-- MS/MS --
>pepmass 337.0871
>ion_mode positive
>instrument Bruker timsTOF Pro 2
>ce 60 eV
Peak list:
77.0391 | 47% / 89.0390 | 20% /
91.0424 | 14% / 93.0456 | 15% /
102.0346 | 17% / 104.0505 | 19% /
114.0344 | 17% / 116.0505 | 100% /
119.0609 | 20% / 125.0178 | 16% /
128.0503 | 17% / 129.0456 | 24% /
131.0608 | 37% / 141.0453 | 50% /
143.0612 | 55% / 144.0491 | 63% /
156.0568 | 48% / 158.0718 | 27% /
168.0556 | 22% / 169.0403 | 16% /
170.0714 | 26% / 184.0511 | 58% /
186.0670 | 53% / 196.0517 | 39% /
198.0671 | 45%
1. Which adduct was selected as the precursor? [M+H]+
2. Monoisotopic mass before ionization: 336.0793
3. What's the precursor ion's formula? C16H13N6OS+
4. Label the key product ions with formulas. 196.0517 C11H6N3O+, 125.0178 C5H5N2S+, 77.0391 C6H5+
5. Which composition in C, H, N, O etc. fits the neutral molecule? C16H12N6OS
6. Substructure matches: thioether, benzene ring, pyrazole, pyrimidine
7. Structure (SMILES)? O=c1[nH]c(CSc2ncccn2)nc2c1cnn2-c1ccccc1
